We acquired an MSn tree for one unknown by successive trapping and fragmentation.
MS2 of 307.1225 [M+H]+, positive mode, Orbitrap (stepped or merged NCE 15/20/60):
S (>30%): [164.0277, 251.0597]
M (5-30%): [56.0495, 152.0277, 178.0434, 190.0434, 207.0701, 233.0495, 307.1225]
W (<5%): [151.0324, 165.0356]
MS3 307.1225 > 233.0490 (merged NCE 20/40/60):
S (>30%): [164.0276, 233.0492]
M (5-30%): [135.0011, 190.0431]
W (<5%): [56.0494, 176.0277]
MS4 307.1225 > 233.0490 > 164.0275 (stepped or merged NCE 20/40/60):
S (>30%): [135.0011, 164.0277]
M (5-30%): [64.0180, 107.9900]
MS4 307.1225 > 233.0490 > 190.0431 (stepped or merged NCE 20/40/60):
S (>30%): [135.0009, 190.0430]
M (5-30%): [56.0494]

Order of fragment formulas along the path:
C14H19N4O2S+ -(C4H10O)-> C10H9N4OS+ -(C3H3NO)-> C7H6N3S+
C14H19N4O2S+ -(C4H10O)-> C10H9N4OS+ -(CHNO)-> C9H8N3S+
- Deduce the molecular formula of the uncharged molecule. C14H18N4O2S
- Give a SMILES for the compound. CC(C)(C)OC(=O)NC1CN(c2ncnc3ccsc23)C1
